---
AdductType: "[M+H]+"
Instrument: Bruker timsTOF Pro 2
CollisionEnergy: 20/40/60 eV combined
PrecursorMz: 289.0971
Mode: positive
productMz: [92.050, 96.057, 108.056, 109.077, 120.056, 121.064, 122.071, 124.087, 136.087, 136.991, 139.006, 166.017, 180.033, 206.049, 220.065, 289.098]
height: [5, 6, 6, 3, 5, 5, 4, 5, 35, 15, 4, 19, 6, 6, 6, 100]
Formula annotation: C13H13ClN6. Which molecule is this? 3-chloro-6-[3-(4H-1,2,4-triazol-3-yl)piperidin-1-yl]pyridine-2-carbonitrile. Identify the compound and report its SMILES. n1nc[nH]c1C1CCCN(c2ccc(Cl)c(C#N)n2)C1.
